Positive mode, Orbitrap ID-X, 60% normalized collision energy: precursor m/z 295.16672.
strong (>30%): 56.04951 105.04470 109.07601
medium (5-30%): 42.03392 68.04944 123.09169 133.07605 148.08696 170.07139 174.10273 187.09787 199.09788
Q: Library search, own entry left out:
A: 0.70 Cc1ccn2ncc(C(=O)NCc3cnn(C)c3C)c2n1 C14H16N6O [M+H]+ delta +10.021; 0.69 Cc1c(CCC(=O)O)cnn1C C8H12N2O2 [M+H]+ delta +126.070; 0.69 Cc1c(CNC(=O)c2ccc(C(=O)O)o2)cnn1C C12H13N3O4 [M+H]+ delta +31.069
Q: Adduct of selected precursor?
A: [M+H]+
Q: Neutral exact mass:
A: 294.1593
Q: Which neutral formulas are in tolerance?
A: C16H18N6 (+0.5 ppm), C13H27FN2S2 (-1.8 ppm), C15H28ClFS (+3.5 ppm), C15H22F4O (-4.2 ppm); 11 CHNOPSFCl formulas within 5 ppm
Q: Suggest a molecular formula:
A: C16H18N6
Q: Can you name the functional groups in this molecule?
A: pyridine, pyrazole, pyrimidine
Q: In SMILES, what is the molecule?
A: Cc1cc(Nc2c(C)nn(C)c2C)nc(-c2cccnc2)n1
